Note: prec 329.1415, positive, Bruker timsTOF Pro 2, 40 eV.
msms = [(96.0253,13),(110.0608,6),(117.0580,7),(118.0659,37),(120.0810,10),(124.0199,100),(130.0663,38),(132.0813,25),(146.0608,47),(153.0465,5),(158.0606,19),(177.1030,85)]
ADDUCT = [M+H]+
FORMULA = C17H17FN4O2
SMILES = CN1C(=O)CC(CNC(=O)c2ccncc2F)C1c1cccnc1
